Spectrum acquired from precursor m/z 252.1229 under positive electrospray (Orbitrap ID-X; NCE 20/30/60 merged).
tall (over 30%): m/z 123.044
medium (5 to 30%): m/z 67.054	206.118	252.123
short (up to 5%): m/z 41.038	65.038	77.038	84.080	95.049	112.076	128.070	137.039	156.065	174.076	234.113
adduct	[M+H]+
candidate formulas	C11H19F2NOS (+0.3 ppm), C13H17NO4 (-0.5 ppm), C8H18ClN5O2 (+2.9 ppm), C14H18FNS (+4.9 ppm); 5 CHNOPSFCl formulas within 5 ppm
formula	C13H17NO4
fragments	206.118 C12H16NO2+; 123.044 C7H7O2+; 84.080 C5H10N+; 67.054 C5H7+; 65.038 C5H5+
smiles	CC1(C(=O)O)CCN(C(=O)c2oc(C)cc2C)C1
